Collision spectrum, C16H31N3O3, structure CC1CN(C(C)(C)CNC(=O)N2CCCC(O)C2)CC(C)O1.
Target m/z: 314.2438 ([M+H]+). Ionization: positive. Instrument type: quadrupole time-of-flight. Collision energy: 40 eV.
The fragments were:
m/z 213.160: 77, 199.145: 402, 128.071: 948, 116.107: 200, 102.092: 260, 98.097: 89, 84.081: 1000, 72.081: 197.
CCS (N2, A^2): 175.9
